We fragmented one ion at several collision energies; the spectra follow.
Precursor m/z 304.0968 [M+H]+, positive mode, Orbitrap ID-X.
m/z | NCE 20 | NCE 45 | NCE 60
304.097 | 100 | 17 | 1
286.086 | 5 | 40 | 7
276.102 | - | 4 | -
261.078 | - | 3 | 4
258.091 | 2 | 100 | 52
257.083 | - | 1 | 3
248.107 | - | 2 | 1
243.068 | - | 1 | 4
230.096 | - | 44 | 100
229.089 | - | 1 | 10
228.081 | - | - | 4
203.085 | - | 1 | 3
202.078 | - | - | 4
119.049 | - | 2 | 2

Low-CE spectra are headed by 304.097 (C19H14NO3+); high-CE spectra are headed by 230.096 (C17H12N+).
formula	C19H13NO3
smiles	c1cc2cc(-c3nc4ccccc4cc3C(=O)O)oc2cc1C
